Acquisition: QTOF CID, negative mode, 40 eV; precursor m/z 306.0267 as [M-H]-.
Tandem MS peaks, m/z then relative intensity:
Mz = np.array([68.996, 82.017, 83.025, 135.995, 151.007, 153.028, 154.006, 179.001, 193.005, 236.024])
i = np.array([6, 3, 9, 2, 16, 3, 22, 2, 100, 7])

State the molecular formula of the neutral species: C11H9ClF3N3O2
In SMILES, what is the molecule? OC(CNc1nnc(-c2cccc(Cl)c2)o1)C(F)(F)F
